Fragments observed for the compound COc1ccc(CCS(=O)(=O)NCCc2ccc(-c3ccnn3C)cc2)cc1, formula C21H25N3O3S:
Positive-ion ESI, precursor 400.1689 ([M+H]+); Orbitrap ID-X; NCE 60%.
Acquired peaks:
Abundant, > 30 %: 157.076; 172.099
Less abundant, 5–30 %: 79.054; 103.054; 105.069; 120.057; 135.080; 144.080; 185.107; 202.134
Low abundance, ≤ 5 %: 121.064; 130.065; 171.091; 173.106; 184.099; 200.118
